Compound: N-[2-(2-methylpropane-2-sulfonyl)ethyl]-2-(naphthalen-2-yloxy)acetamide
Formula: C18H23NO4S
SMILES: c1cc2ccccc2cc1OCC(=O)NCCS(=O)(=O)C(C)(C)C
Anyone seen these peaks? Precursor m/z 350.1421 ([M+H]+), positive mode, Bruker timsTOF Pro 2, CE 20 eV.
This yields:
peak_mz,Relative intensity
185.0605,12
214.0865,14
276.0691,100
278.0676,8
294.0796,72
296.0788,6
CCS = 186.5
